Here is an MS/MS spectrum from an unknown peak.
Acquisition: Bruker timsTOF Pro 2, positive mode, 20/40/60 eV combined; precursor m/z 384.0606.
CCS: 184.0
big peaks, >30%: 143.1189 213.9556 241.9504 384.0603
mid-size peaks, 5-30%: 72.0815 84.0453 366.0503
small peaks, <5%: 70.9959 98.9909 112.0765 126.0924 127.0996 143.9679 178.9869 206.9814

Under [M+H]+, neutral M equals 384.0606 - 1.0073 = 383.0533 Da.
Taking C16H18ClN3O2S2 from the 180 candidates at 10 ppm (+1.1 ppm error, RDBE 9).
Main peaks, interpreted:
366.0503 C16H17ClN3OS2+, loss of water (H2O)
241.9504 C9H5ClNOS2+, loss of C7H14N2O
213.9556 C8H5ClNS2+, loss of C8H14N2O2
143.1189 C7H15N2O+, loss of C9H4ClNOS2
126.0924 C7H12NO+, loss of C9H7ClN2OS2
84.0453 C4H6NO+, loss of C12H13ClN2OS2
72.0815 C4H10N+, loss of C12H9ClN2O2S2
So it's CC(C)N1CCC(NC(=O)Cc2csc(-c3ccc(Cl)s3)n2)C1=O, which fits C16H18ClN3O2S2.
